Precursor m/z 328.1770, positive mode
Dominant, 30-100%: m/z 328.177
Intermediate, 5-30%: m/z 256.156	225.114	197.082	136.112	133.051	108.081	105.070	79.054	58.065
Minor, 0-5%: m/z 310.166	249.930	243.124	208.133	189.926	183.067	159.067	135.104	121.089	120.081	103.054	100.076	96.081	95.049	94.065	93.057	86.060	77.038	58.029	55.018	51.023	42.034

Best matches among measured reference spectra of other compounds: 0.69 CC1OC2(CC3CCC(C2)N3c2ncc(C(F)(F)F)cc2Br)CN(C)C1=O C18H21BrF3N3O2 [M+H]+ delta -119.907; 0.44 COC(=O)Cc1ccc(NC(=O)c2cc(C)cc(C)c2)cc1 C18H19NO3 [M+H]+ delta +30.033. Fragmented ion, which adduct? [M+H]+. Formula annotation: C17H21N5O2. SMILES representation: CC1OC2(CC3CCC(C2)N3c2nccnc2C#N)CN(C)C1=O. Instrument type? Orbitrap ID-X, MSn scans merged into one pseudo-MS2. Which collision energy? NCE 20/40/45/60 merged.
